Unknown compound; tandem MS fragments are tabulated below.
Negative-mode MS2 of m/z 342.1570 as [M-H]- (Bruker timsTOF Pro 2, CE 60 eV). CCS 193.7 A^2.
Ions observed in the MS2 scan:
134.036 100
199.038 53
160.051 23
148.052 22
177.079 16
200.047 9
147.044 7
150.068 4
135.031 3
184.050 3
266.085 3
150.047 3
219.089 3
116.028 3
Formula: C17H21N5O3
Groups: amide, methoxy, aniline nitrogen, pyridine, piperazine
Smiles: N1(C(C)=O)CCN(c2nc(OC)ccc2NC(=O)c2ccc[nH]2)CC1
